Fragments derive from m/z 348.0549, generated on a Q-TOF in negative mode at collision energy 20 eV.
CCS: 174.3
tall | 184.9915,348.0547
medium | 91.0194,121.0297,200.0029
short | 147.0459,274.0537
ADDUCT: [M-H]-
FORMULA: C16H15NO6S
SMILES: O=C(O)C(Cc1ccccc1)NS(=O)(=O)c1cccc2c1OCO2
